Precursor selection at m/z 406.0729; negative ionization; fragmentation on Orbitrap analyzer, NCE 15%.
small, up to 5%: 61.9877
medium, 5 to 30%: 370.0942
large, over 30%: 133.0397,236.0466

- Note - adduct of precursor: [M+Cl]-
- Provide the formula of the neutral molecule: C19H18ClN3O3
- Structure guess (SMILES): O=C(CCC(=O)Nc1noc2ccccc12)NCCc1ccc(Cl)cc1
- Exam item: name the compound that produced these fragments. N-(1,2-BENZOXAZOL-3-YL)-N'-[2-(4-CHLOROPHENYL)ETHYL]BUTANEDIAMIDE
